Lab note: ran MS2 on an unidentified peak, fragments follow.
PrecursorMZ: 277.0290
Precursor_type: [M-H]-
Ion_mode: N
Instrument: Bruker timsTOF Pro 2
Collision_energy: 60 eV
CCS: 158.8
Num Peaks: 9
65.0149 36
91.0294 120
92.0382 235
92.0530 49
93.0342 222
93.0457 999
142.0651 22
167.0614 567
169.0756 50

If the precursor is [M-H]-, then M = 277.0290 + 1.0073 = 278.0363 Da.
Mass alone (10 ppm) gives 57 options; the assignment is C12H10N2O4S, error +0.5 ppm, RDBE 9.
Fragment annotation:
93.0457 C5H5N2-, loss of C7H4O4S
93.0342 C6H5O-, loss of C6H4N2O3S
92.0382 C5H4N2-, loss of C7H5O4S
91.0294 C5H3N2-, loss of C7H6O4S
Structural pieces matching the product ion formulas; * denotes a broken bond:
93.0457 *Nc1ccncc1
92.0382 *Nc1ccncc1
91.0294 *Nc1ccncc1
Structure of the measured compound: 4-[(pyridin-4-yl)sulfamoyl]benzoic acid, C12H10N2O4S, O=C(O)c1ccc(S(=O)(=O)Nc2ccncc2)cc1.
